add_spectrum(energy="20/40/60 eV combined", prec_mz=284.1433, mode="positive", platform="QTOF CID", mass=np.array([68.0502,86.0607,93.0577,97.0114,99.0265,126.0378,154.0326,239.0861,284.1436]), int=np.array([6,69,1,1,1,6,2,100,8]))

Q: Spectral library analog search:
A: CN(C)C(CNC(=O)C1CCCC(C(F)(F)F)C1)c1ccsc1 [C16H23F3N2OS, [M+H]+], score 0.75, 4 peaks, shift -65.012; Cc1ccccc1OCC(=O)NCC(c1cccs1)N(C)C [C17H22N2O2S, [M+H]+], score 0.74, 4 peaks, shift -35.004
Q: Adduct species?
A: [M+H]+
Q: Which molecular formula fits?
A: C13H21N3O2S
Q: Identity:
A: N-[2-(dimethylamino)-2-(thiophen-2-yl)ethyl]-4-hydroxypyrrolidine-2-carboxamide
Q: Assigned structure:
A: CN(C)C(CNC(=O)C1CC(O)CN1)c1cccs1
